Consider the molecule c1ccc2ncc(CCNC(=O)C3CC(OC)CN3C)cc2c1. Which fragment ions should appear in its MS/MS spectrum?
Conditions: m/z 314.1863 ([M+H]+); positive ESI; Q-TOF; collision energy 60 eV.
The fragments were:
+ (≤ 5 %):
67.043 / 80.050 / 143.074
++ (5–30 %):
114.092 / 156.082
+++ (> 30 %):
82.066
Collision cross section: 170.4
